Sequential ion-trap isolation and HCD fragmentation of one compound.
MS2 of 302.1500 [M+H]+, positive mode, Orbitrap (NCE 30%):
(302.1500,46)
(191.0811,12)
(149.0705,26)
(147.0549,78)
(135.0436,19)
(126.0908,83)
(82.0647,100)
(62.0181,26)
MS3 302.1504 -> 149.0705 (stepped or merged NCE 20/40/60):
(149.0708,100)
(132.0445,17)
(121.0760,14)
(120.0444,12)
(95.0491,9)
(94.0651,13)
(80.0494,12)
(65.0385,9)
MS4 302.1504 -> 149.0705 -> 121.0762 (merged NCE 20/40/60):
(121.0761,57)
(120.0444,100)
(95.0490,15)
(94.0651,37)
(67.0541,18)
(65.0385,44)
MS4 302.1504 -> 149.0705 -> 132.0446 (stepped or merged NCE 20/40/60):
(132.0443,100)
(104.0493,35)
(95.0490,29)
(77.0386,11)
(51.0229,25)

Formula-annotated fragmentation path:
C16H20N3O3+ -(C8H11NO2)-> C8H9N2O+ -(CO)-> C7H9N2+
C16H20N3O3+ -(C8H11NO2)-> C8H9N2O+ -(H3N)-> C8H6NO+
1. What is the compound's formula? C16H19N3O3
2. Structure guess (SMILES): c1ccc2c(c1)OCC(c1noc(CC3CCNCC3)n1)O2
